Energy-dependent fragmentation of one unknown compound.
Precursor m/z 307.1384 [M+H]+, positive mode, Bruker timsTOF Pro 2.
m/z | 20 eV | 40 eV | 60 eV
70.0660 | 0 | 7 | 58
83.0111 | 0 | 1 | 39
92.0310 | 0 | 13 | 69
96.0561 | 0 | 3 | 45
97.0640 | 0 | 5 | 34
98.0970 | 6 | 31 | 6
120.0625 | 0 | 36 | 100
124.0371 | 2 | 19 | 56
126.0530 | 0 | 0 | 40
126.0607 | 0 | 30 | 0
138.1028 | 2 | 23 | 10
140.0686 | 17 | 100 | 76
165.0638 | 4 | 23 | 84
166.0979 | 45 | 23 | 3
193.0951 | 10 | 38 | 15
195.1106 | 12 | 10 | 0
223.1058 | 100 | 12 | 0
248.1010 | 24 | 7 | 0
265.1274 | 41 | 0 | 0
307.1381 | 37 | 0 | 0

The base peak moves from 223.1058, C9H14F3N2O+, at the lowest energy to 120.0625, C5H8F2N+, at the highest.
For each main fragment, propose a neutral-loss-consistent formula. 265.1274 C10H16F3N4O+; 223.1058 C9H14F3N2O+; 195.1106 C8H14F3N2+; 193.0951 C8H12F3N2+; 166.0979 C8H12N3O+; 165.0638 C6H8F3N2+; 140.0686 C5H9F3N+; 138.1028 C7H12N3+. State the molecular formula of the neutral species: C12H17F3N4O2. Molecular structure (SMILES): N1(C(=O)c2noc(C)n2)CC(C)N(CC(F)(F)F)C(C)C1. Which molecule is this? (2R,6S)-2,6-dimethyl-4-(5-methyl-1,2,4-oxadiazole-3-carbonyl)-1-(2,2,2-trifluoroethyl)piperazine.
